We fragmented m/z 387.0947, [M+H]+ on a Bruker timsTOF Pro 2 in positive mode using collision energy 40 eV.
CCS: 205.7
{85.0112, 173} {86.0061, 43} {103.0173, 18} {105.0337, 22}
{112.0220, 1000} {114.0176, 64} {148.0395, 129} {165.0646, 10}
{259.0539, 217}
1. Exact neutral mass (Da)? 386.0871
2. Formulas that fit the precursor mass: C18H18N4O2S2 (+0.8 ppm), C9H22Cl2F2N6O2S (+1.1 ppm), C11H16ClN10O2P (-2.5 ppm), C13H16F2N8S2 (-8.6 ppm), C13H10N10O5 (+10.0 ppm); 189 CHNOPSFCl formulas within 10 ppm
3. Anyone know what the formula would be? C18H18N4O2S2
4. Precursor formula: C18H19N4O2S2+
5. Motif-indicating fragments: 105.0337 = benzoyl
6. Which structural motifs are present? amide; benzene ring; thiazole
7. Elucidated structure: C(C)(NC(=O)c1ccc(C(=O)NC(C)c2cncs2)cc1)c1cncs1
